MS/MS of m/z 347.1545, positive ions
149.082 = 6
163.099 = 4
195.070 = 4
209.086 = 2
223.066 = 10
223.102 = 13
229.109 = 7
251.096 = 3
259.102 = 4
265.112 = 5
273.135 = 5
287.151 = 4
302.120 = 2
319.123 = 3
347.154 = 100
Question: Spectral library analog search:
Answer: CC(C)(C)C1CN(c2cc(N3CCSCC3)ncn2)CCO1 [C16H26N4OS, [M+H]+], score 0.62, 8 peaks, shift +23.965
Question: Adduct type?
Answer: [M+H]+
Question: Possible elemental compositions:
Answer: C17H19F5N2 (+1.1 ppm), C17H22N4O2S (+2.5 ppm), C14H28F2O3S2 (+7.0 ppm); 69 CHNOPSFCl formulas within 10 ppm
Question: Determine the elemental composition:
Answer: C17H22N4O2S
Question: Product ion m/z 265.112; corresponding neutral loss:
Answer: C5H6O
Question: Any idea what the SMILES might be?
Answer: Cc1ccc(C2CN(c3cc(N4CCSCC4)ncn3)CCO2)o1
Question: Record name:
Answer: 2-(5-methylfuran-2-yl)-4-[6-(thiomorpholin-4-yl)pyrimidin-4-yl]morpholine
Question: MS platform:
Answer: Bruker timsTOF Pro 2
Question: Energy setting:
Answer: stepped 20/40/60 eV
Question: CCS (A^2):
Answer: 184.1
